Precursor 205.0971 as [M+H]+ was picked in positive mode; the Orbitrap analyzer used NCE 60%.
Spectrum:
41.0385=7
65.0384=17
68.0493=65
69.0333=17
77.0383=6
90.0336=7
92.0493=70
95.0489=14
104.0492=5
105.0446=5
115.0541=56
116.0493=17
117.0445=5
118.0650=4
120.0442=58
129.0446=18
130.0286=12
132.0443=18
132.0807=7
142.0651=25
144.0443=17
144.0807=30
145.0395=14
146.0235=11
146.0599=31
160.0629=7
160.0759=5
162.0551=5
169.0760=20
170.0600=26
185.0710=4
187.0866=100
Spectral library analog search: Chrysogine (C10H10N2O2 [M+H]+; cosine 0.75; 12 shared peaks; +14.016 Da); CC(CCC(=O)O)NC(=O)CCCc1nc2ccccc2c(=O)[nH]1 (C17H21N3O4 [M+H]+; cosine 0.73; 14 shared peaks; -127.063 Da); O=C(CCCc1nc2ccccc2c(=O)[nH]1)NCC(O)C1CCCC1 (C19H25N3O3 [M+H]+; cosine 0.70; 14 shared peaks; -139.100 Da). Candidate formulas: C11H12N2O2 (-0.3 ppm), C6H13ClN6 (+3.9 ppm). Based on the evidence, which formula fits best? C11H12N2O2. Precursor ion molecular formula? C11H13N2O2+. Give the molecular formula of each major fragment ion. 187.0866 C11H11N2O+; 170.0600 C11H8NO+; 142.0651 C10H8N+. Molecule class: Organoheterocyclic compounds > Diazanaphthalenes. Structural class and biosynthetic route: Alkaloids; Anthranilic acid alkaloids. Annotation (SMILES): OCCCc1nc(O)c2ccccc2n1. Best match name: Pegamine.
